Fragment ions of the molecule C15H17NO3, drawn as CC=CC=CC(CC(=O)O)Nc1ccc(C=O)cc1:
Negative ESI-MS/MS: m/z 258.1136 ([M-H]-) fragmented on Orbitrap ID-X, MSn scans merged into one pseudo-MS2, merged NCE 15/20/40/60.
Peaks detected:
peak_mz:214.1232, int:1.00; peak_mz:173.0970, int:0.08; peak_mz:160.0768, int:0.14; peak_mz:158.0611, int:0.25; peak_mz:157.0534, int:0.06; peak_mz:144.0456, int:0.07; peak_mz:120.0455, int:0.62; peak_mz:119.0503, int:0.66
